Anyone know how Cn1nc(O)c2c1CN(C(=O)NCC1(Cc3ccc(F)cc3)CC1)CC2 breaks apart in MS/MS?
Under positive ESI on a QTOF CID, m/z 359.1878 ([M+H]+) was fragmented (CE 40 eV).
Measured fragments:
82.065	7	C5H8N+
96.045	5
109.045	37	C7H6F+
109.077	7
110.061	6
123.060	7	C8H8F+
125.071	100	C6H9N2O+
135.061	19	C9H8F+
137.071	63	C7H9N2O+
148.069	4	C10H9F+
152.082	50	C7H10N3O+
154.098	98	C7H12N3O+
163.092	27	C11H12F+
180.077	60	C8H10N3O2+
197.104	7	C8H13N4O2+
359.189	13	C19H24FN4O2+
